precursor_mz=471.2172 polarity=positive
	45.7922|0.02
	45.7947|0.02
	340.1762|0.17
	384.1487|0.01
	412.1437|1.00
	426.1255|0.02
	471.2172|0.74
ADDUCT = [M+H]+
CANDIDATE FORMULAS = C23H30N6O3S (-0.2 ppm), C23H36ClN2O4P (-0.4 ppm), C15H34N8O5S2 (+1.2 ppm); 108 CHNOPSFCl formulas within 5 ppm
FORMULA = C23H30N6O3S
FRAGMENTS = 412.1437 C20H22N5O3S+; 340.1762 C18H22N5O2+
SMILES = CCCn1c(=O)c2ccc(C(=O)NC3CCCC3)cc2n2c(SCC(=O)NC(C)C)nnc12
INSTRUMENT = Orbitrap ID-X
COLLISION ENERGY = NCE 20%
